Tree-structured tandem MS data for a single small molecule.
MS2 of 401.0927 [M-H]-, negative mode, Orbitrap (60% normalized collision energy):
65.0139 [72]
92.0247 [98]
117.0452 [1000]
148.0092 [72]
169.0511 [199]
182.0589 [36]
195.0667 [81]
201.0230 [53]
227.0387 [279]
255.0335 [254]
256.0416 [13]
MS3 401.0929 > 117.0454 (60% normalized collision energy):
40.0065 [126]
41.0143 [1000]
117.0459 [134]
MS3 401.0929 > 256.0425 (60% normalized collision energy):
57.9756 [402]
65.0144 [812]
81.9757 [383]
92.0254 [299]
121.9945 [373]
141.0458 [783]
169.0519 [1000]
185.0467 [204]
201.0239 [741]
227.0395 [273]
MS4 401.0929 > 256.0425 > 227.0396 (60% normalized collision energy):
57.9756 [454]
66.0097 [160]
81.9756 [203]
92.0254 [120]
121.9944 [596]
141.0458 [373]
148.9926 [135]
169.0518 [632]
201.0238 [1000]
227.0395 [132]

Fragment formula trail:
C19H13N8OS- -(C7H5N4)-> C12H8N4OS- -(CHO)-> C11H7N4S-
Anyone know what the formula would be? C19H14N8OS
Output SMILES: c1ccc(-c2nc3nc(CSc4nnnn4-c4ccccc4)cc(=O)n3[nH]2)cc1
